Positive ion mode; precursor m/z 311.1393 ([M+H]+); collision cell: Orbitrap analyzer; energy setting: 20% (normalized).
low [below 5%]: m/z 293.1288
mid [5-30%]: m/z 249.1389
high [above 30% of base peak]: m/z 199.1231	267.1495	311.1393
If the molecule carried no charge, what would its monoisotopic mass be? 310.1317
Candidate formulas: C18H18N2O3 (+0.9 ppm), C11H18N8OS (-1.3 ppm), C10H19F5N2O3 (+1.4 ppm), C15H19FN2O4 (-2.8 ppm), C15H25ClF2S (-4.3 ppm); 21 CHNOPSFCl formulas within 5 ppm
State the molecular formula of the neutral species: C18H18N2O3
Suggested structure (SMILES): Cc1ccc(Cc2ccccn2)cc1NC(=O)C1(C(=O)O)CC1
